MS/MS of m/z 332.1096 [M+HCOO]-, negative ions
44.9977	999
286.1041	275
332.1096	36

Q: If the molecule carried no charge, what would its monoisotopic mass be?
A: 287.1118
Q: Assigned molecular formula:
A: C18H14BNO2
Q: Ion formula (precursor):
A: C19H15BNO4-
Q: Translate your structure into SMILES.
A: OB(O)c1ccc(-n2c3ccccc3c3ccccc32)cc1
Q: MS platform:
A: Orbitrap ID-X
Q: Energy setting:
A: NCE 15
